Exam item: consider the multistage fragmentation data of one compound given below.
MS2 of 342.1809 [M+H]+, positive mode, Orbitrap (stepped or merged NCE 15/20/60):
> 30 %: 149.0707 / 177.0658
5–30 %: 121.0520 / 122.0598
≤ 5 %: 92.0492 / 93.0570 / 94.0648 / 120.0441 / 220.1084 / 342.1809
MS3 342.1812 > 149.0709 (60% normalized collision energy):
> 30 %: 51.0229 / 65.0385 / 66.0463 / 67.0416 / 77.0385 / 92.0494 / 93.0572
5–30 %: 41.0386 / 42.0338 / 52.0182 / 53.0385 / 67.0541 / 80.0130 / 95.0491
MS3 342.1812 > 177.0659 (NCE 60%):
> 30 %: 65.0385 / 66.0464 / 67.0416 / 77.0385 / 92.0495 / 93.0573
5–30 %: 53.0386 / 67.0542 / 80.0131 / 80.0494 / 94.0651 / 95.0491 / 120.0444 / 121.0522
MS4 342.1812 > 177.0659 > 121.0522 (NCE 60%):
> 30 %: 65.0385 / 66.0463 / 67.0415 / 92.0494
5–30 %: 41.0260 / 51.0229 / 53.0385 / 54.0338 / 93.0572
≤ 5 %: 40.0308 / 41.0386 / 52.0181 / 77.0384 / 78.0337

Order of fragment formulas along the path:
C19H24N3O3+ -(C11H15NO2)-> C8H9N2O+
C19H24N3O3+ -(C10H15NO)-> C9H9N2O2+ -(C2H2NO)-> C7H7NO+
Question: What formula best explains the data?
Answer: C19H23N3O3
Question: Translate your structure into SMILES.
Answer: Cc1cc(C)cc(OCCNC(=O)Cn2nc(C3CC3)ccc2=O)c1
